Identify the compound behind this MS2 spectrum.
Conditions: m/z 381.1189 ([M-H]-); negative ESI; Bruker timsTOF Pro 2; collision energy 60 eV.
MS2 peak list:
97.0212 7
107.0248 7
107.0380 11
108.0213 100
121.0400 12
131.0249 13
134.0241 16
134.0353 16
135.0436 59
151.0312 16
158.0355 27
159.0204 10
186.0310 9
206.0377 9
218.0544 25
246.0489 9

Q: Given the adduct [M-H]-, what is the neutral mass? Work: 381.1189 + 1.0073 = 382.1262 Da.
Candidates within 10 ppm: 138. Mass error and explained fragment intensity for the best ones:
C12H15FN10O4 0.0 ppm, 100%
C19H21ClF2N2O2 +0.6 ppm, 100%
C18H21F2N2O3P +1.0 ppm, 100%
C13H19N8O4P -1.3 ppm, 100%
C17H17F3N4O3 +2.4 ppm, 100%
Both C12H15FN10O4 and C17H17F3N4O3 rationalize the MS/MS pattern to the same extent, and the correct formula is C17H17F3N4O3 (+2.4 ppm, RDBE 10).
With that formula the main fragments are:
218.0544 C8H7F3N3O-, loss of C9H9NO2
206.0377 C9H5FN3O2-, loss of C8H11F2NO
186.0310 C9H4N3O2-, loss of C8H12F3NO
159.0204 C8H3N2O2-, loss of C9H13F3N2O
158.0355 C8H4N3O-, loss of C9H12F3NO2
134.0353 C6H4N3O-, loss of C11H12F3NO2
134.0241 C7H4NO2-, loss of C10H12F3N3O
131.0249 C7H3N2O-, loss of C10H13F3N2O2
121.0400 C6H5N2O-, loss of C11H11F3N2O2
Best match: 1-(2-methoxyphenyl)-5-oxo-N-[1-(2,2,2-trifluoroethyl)-1H-pyrazol-4-yl]pyrrolidine-3-carboxamide (C17H17F3N4O3), SMILES FC(F)(F)Cn1cc(NC(=O)C2CC(=O)N(c3ccccc3OC)C2)cn1
